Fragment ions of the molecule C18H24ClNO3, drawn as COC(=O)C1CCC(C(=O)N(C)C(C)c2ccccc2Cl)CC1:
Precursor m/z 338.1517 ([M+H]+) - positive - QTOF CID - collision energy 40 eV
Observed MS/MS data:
'77.0396','5'
'79.0551','3'
'81.0708','9'
'83.0863','4'
'103.0551','41'
'109.0657','10'
'122.0972','4'
'137.0602','12'
'139.0315','100'
'140.1077','15'
'150.0921','8'
'154.1235','2'
'168.1029','2'
'182.1184','17'
'200.1287','13'
CCS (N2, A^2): 180.3
